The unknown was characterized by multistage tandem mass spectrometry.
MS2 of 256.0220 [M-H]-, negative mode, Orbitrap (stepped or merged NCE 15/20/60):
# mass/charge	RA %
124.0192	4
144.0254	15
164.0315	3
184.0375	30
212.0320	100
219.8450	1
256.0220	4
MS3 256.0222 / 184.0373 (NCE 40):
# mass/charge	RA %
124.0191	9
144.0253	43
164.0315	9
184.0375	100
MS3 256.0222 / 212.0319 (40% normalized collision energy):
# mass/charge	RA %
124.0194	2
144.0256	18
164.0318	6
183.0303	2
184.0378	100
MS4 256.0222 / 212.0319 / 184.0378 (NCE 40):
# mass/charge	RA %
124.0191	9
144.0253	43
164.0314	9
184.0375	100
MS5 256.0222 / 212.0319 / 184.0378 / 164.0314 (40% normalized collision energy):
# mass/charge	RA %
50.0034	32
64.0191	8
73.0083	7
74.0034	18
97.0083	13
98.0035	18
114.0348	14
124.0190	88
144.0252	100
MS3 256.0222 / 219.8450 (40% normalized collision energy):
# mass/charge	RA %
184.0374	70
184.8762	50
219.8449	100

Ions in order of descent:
C11H5F3NO3-, minus C2O3 gives C9H5F3N-
C11H5F3NO3-, minus CO2 gives C10H5F3NO-, minus CO gives C9H5F3N-, minus FH gives C9H4F2N-
Which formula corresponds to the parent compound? C11H6F3NO3. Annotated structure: O=C(O)c1ncoc1-c1cccc(C(F)(F)F)c1.
